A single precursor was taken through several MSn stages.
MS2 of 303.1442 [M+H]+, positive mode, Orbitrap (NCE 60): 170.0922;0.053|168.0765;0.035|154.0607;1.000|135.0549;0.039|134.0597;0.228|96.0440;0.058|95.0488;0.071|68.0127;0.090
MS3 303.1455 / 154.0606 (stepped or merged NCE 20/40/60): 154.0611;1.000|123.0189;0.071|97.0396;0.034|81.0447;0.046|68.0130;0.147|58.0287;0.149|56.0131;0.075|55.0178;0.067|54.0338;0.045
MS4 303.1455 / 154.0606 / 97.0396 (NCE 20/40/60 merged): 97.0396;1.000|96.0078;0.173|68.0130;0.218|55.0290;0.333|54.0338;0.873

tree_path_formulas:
C15H19N4O3+, minus C9H11NO gives C6H8N3O2+, minus C2H3NO gives C4H5N2O+
Formula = C15H18N4O3
Smiles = c1cc(OC)ccc1C=NN(CC)c1cc(=O)n(C)c(=O)[nH]1
